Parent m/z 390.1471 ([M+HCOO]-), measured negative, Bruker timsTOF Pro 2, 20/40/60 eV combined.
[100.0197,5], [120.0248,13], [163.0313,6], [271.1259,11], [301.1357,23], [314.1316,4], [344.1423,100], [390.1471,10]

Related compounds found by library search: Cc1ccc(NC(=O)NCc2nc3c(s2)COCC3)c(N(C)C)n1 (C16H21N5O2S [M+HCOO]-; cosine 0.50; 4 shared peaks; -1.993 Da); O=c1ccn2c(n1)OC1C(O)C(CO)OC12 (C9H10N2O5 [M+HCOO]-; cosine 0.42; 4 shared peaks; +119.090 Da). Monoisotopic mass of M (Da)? 345.1489. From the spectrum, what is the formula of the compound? C18H20FN3O3. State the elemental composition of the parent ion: C19H21FN3O5-. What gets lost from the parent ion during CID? CH2O2 (formic acid from the adduct) to 344.1423. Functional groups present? amide; nitrile; benzene ring; piperidine; aryl fluoride. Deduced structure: N#Cc1cc(C(=O)N2CCC(C3OCCC3C(N)=O)CC2)ccc1F.
